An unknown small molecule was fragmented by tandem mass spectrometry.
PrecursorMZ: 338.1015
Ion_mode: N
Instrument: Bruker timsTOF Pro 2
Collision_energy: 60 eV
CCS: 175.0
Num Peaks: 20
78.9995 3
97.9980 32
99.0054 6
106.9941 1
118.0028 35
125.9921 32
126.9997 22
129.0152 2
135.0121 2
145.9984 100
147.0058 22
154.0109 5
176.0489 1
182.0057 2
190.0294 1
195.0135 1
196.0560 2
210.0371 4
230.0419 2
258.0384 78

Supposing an [M-H]- ion, M works out to 338.1015 + 1.0073 = 339.1088 Da.
Taking C17H16F3NO3 from the 70 candidates at 10 ppm (+1.6 ppm error, RDBE 9).
Sub-formulas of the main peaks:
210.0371 C10H6F2NO2-, loss of C7H9FO
154.0109 C7H2F2NO-, loss of C10H13FO2
147.0058 C6H2F3O-, loss of C11H13NO2
145.9984 C6HF3O-, loss of C11H14NO2
126.9997 C6HF2O-, loss of C11H14FNO2
118.0028 C5HF3-, loss of C12H14NO3
99.0054 C5HF2-, loss of C12H14FNO3
Candidate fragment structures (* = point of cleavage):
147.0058 *c1cc(F)c(F)c(O)c1F
145.9984 *c1cc(F)c(F)c(O)c1F
Correct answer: CN(C(=O)c1cc(F)c(F)c(O)c1F)C(CCO)c1ccccc1 with formula C17H16F3NO3
